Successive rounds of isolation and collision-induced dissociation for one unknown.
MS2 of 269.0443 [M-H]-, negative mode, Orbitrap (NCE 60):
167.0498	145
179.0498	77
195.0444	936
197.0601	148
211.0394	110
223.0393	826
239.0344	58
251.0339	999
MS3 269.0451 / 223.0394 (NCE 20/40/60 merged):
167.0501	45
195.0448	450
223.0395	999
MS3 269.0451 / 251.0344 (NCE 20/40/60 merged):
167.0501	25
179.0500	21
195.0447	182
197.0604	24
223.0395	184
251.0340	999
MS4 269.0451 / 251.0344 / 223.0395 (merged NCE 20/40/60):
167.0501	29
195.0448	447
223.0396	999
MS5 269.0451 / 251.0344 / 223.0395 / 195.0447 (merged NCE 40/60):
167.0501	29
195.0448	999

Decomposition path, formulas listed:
C15H9O5-, minus CH2O2 gives C14H7O3-
C15H9O5-, minus H2O gives C15H7O4-, minus CO gives C14H7O3-, minus CO gives C13H7O2-
- Top-ranked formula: C15H10O5
- Superclass/class: Benzenoids > Anthracenes > Anthraquinones
- Connectivity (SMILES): O=C1c2ccccc2C(=O)c2c1cc(O)c(CO)c2O
- What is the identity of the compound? Lucidin
- Source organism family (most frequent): Rubiaceae
